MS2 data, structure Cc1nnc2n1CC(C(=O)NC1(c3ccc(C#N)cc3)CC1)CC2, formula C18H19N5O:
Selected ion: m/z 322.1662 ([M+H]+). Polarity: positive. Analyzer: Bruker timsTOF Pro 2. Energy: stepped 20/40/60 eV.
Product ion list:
110.072	7
115.055	16
116.051	13
136.088	37
140.050	7
142.066	11
159.092	8
164.083	22
171.092	4
322.167	100
CCS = 180.4
